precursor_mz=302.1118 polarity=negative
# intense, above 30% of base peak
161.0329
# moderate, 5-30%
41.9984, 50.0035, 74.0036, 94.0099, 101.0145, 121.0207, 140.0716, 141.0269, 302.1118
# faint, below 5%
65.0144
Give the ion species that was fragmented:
[M-H]-
Suggest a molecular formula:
C13H16F3N3O2
Parent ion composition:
C13H15F3N3O2-
Assign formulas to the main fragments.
161.0329 C6H4F3N2-; 141.0269 C6H3F2N2-; 140.0716 C7H10NO2-; 121.0207 C6H2FN2-; 101.0145 C6HN2-; 74.0036 C5N-; 41.9984 CNO-
Anything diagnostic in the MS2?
41.9984 = cyanate
Structure, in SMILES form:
O=C(Nc1ccc(C(F)(F)F)nc1)NC1(CO)CCCC1
Chemical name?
3-[1-(hydroxymethyl)cyclopentyl]-1-[6-(trifluoromethyl)pyridin-3-yl]urea
Instrument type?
Orbitrap ID-X, MSn scans merged into one pseudo-MS2
Energy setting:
merged NCE 15/20/40/60
